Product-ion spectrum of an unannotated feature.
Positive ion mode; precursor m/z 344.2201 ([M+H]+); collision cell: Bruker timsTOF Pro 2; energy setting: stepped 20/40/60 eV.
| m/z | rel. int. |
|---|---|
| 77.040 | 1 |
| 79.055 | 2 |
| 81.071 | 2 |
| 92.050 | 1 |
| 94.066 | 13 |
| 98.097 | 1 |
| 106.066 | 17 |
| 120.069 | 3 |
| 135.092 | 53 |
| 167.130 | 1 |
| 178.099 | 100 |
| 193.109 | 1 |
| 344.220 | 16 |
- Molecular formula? C17H25N7O
- Chemical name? N-{[6-(dimethylamino)pyridin-2-yl]methyl}-4-[(1H-1,2,4-triazol-1-yl)methyl]piperidine-1-carboxamide
- Propose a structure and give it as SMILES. CN(C)c1cccc(CNC(=O)N2CCC(Cn3cncn3)CC2)n1
